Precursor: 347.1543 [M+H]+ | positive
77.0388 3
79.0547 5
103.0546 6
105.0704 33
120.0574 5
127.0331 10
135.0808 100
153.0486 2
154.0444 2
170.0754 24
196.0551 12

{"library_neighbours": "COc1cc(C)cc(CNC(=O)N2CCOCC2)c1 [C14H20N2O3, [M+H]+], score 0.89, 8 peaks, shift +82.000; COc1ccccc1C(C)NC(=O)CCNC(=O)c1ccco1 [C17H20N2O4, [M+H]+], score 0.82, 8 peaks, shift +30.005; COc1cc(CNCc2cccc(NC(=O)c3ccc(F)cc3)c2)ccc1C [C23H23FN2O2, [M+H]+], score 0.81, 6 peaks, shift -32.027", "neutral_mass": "346.1463", "formula": "C17H22N4O2S", "fragments": "196.0551 C8H10N3OS+, 170.0754 C7H12N3S+, 135.0808 C9H11O+, 127.0331 C5H7N2S+, 105.0704 C8H9+, 103.0546 C8H7+, 79.0547 C6H7+, 77.0388 C6H5+", "diagnostic_ions": "77.0388 = phenyl", "smiles": "COc1ccccc1C(C)NC(=O)N1CCN(c2nccs2)CC1", "instrument": "Bruker timsTOF Pro 2", "collision_energy": "40 eV", "ccs": "172.1"}
